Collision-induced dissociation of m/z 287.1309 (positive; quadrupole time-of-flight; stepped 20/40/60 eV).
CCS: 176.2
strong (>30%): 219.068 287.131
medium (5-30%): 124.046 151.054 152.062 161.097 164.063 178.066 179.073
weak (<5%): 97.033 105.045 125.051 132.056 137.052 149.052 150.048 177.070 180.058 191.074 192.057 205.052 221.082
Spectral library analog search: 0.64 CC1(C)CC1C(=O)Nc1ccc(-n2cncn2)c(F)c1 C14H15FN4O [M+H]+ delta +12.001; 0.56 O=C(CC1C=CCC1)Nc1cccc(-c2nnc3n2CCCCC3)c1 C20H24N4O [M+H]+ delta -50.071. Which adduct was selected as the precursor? [M+H]+. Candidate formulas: C15H15FN4O (+2.2 ppm), C13H20FN2O2P (-3.6 ppm), C18H14N4 (+6.2 ppm), C10H24ClN2O3P (+8.1 ppm); 32 CHNOPSFCl formulas within 10 ppm. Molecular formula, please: C15H15FN4O. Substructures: amide, benzene ring, aryl fluoride. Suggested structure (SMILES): O=C(CC1C=CCC1)Nc1ccc(-n2cncn2)c(F)c1.
